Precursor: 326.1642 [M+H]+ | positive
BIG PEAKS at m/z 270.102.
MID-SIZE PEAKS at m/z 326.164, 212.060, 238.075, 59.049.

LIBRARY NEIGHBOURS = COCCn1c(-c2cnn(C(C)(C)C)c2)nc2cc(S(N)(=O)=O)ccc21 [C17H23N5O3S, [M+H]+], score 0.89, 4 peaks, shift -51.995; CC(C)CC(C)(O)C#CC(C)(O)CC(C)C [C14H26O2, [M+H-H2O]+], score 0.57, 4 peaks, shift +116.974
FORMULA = C14H23N5O2S
SMILES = CCC(C)Sc1nnc(-c2cn(C)nc2OC)n1CCOC
INSTRUMENT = Orbitrap ID-X
COLLISION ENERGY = NCE 30
